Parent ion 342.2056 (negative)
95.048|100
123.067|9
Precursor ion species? [M-H]-
Mass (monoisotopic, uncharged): 343.2121
What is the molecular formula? C17H25N7O
Calculated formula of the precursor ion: C17H24N7O-
MS2 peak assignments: 123.067 C5H7N4-
Molecular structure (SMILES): Cc1c(NC(=O)C2Cn3c(C)nnc3CN2C)cnn1C1CCCC1
Instrument: Bruker timsTOF Pro 2
Which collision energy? 60 eV
Collision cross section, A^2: 215.3
